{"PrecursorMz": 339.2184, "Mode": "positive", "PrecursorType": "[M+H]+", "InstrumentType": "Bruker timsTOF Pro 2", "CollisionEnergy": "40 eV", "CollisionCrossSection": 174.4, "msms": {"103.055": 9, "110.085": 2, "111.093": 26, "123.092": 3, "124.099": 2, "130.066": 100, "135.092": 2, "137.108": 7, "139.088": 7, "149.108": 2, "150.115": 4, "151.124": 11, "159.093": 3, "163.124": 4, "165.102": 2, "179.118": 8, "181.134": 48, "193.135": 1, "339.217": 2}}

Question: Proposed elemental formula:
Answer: C20H26N4O
Question: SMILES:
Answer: C1(c2c(C)nn(C)c2C)OCCC1CNC(C)c1ccc(C#N)cc1
